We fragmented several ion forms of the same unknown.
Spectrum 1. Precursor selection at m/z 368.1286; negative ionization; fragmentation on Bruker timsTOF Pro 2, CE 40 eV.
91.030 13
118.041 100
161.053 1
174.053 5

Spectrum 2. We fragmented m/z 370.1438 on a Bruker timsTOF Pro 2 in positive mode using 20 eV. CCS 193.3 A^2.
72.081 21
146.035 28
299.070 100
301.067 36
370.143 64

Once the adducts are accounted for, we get 369.1359 from 368.1286 as [M-H]-; 369.1365 from 370.1438 as [M+H]+.
1. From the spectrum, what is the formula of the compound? C19H20ClN5O
2. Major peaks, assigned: from the [M+H]+ precursor, 299.070 C15H12ClN4O+, 146.035 C7H4N3O+, 72.081 C4H10N+
3. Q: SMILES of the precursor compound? c1ccc(C(CNC(=O)c2ccc3nncn3c2)N2CCCC2)cc1Cl
